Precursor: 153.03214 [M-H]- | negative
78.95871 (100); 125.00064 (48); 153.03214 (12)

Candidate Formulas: C4H11O4P (-0.5 ppm), C5H11ClO3 (-1.7 ppm)
Formula: C4H11O4P
Rdbe: 0
Groups: phosphate
Name: diethyl hydrogen phosphate
Smiles: CCOP(=O)(O)OCC
Instrument: Orbitrap ID-X, MSn scans merged into one pseudo-MS2
Collision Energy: merged NCE 20/30/40/60
